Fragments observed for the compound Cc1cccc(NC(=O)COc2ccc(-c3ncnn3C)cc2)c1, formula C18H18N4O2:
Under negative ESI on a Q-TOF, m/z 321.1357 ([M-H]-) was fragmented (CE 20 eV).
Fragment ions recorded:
mz 174.067 abund 100 C9H8N3O-
mz 263.131 abund 52 C16H15N4-
mz 321.137 abund 20 C18H17N4O2-
mz 107.051 abund 3 C7H7O-
mz 159.044 abund 2
Ion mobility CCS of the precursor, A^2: 184.1
